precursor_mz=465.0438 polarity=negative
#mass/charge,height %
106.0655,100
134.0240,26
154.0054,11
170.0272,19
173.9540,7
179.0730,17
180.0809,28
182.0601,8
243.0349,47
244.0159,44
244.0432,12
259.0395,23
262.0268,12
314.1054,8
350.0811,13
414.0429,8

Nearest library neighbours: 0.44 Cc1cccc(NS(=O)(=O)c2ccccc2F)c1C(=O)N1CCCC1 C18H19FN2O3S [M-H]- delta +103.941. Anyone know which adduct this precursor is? [M+Cl]-. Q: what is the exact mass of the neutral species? 430.0754. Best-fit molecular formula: C21H19ClN2O4S. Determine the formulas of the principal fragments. 414.0429 C20H15ClN2O4S-; 244.0432 C13H10NO2S-; 180.0809 C13H10N-; 170.0272 C7H8NO2S-; 134.0240 C7H4NO2-; 106.0655 C7H8N-. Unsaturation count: 13. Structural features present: amide, methoxy, aniline nitrogen, sulfonamide, benzene ring, aryl chloride. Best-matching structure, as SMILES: COc1ccc(NC(=O)c2ccc(Cl)c(S(=O)(=O)Nc3cccc(C)c3)c2)cc1. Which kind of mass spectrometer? Orbitrap ID-X. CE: NCE 60%.
